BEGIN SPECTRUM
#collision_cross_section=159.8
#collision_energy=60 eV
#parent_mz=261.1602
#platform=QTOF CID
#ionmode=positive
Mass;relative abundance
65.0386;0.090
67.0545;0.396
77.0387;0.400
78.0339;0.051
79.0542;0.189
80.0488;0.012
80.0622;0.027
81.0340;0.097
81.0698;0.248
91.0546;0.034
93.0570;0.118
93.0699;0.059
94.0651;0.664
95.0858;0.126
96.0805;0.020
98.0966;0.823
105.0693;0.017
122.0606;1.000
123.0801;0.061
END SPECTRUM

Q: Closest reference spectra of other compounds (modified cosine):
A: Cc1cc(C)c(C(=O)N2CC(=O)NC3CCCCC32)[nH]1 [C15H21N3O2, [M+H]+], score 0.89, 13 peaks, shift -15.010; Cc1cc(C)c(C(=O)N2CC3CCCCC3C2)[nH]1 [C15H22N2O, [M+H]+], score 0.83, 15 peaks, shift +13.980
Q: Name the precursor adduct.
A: [M+H-NH3]+
Q: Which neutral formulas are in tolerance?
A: C8H23N9S (-0.9 ppm), C15H23N3O2 (+1.6 ppm), C13H28NO3P (-4.4 ppm), C10H24ClN7 (+4.7 ppm), C8H20FN9O (+7.2 ppm); 7 CHNOPSFCl formulas within 10 ppm
Q: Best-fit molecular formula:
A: C15H23N3O2
Q: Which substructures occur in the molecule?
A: amide
Q: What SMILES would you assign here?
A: C1CCCCC1(CC(N)=O)NC(=O)c1[nH]c(C)cc1C
